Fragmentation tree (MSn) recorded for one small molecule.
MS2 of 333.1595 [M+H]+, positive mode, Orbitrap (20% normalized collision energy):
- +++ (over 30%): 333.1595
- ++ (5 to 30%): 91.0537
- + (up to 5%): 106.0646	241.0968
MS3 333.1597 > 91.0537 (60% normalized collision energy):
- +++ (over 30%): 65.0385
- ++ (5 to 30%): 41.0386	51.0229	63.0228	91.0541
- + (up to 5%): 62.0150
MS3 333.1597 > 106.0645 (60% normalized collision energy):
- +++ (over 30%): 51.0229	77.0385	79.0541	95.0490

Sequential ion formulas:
C21H21N2O2+ -(C14H14N2O2)-> C7H7+
What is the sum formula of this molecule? C21H20N2O2
Give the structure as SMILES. CC(=NCc1ccccc1)c1c(O)c2cccc3c2n(c1=O)CCC3
